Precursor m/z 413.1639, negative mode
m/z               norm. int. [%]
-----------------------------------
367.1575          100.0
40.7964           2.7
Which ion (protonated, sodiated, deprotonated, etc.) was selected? [M+HCOO]-
Neutral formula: C20H21FN4O2
Which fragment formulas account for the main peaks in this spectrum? 367.1575 C20H20FN4O2-
Total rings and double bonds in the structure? 12
Canonical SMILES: C1C(c2n[nH]c(C3CC3)n2)CCCN1C(=O)c1oc2ccc(F)cc2c1C
MS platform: Orbitrap ID-X
CE: NCE 15
